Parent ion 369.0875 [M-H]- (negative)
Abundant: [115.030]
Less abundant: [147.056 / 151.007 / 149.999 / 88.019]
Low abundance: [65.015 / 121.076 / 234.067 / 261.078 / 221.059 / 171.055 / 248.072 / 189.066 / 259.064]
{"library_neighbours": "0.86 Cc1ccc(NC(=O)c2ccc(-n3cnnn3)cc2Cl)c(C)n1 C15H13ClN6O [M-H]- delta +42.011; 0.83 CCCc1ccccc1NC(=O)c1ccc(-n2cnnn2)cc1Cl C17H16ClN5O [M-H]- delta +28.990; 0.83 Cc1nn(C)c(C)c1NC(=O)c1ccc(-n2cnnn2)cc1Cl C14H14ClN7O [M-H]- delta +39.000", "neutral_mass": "370.0945", "candidate_formulas": "C17H15ClN6O2 (+0.7 ppm), C13H21F2N2O4PS (+5.4 ppm), C12H21ClFN4O4P (-6.8 ppm), C10H19F4N2O6P (+8.4 ppm), C16H22Cl2F2O3 (+9.1 ppm); 142 CHNOPSFCl formulas within 10 ppm", "formula": "C17H15ClN6O2", "fragments": "147.056 C8H7N2O-; 121.076 C7H9N2-", "smiles": "c1(-n2cnnn2)ccc(C(=O)Nc2ccc(C)c(NC(C)=O)c2)c(Cl)c1", "instrument": "Bruker timsTOF Pro 2", "collision_energy": "60 eV", "ccs": "193.4"}
